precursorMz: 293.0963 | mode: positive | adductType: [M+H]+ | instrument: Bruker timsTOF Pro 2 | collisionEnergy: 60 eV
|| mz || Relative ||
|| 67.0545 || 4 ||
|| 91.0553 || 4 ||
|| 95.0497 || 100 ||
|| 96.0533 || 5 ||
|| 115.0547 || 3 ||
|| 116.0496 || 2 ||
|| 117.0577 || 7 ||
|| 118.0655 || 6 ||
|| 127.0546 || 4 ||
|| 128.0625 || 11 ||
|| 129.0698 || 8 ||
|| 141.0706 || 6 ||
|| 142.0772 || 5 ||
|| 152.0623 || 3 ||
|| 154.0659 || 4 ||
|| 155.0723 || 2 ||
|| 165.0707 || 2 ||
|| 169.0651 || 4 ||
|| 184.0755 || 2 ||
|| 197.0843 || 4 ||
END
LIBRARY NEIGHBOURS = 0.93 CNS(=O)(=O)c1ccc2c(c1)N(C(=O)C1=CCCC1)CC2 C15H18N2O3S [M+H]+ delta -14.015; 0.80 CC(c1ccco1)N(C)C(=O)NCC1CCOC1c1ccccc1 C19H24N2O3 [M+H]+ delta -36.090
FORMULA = C14H16N2O3S
FRAGMENTS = 154.0659 C11H8N+; 118.0655 C8H8N+; 117.0577 C8H7N+; 95.0497 C6H7O+; 91.0553 C7H7+
SMILES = NS(=O)(=O)c1ccc2c(c1)N(C(=O)C1=CCCC1)CC2
NAME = 1-(cyclopent-1-ene-1-carbonyl)-2,3-dihydro-1H-indole-6-sulfonamide
